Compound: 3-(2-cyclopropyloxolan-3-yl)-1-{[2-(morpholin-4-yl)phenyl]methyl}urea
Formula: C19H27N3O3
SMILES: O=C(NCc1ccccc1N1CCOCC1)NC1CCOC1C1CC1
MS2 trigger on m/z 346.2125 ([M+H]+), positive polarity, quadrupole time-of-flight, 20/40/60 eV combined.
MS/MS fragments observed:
91.0543:8(C7H7+) 117.0574:6(C8H7N+)
118.0653:22(C8H8N+) 120.0810:13(C8H10N+)
130.0653:4(C9H8N+) 131.0730:8(C9H9N+)
132.0805:6(C9H10N+) 133.0887:5(C9H11N+)
134.0961:4(C9H12N+) 146.0969:22(C10H12N+)
148.1126:22(C10H14N+) 164.1074:21(C10H14NO+)
176.1076:100(C11H14NO+) 219.1130:49(C12H15N2O2+)
346.2131:47(C19H28N3O3+)
Ion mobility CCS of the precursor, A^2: 183.6
